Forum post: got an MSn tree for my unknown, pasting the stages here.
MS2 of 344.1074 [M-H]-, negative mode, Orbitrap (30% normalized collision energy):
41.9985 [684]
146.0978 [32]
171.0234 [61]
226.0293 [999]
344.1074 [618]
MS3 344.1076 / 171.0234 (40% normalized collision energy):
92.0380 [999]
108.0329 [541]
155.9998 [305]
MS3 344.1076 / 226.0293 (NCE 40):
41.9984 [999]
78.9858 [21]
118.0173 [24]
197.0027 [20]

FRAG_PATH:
C17H18N3O3S-, minus C11H11NO gives C6H7N2O2S-
C17H18N3O3S-, minus C9H10 gives C8H8N3O3S-
{"formula": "C17H19N3O3S", "smiles": "CC1(c2ccccc2)CN(C(=O)Nc2ccc(S(C)(=O)=O)cn2)C1"}
